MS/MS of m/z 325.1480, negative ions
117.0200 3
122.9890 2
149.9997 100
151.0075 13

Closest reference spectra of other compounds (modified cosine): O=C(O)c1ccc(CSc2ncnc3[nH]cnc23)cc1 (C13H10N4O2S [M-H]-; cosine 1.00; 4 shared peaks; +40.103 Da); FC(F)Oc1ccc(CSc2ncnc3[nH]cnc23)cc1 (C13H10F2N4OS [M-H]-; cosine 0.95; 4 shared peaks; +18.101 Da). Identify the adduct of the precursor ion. [M-H]-. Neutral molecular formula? C18H22N4S. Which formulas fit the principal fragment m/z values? 151.0075 C5H3N4S-, 149.9997 C5H2N4S-. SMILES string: Cc1cc(C(C)(C)C)cc(C)c1CSc1ncnc2nc[nH]c12. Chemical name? 4-tert-butyl-2,6-dimethylbenzyl 9H-purin-6-yl sulfide. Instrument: Orbitrap ID-X. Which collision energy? NCE 60.
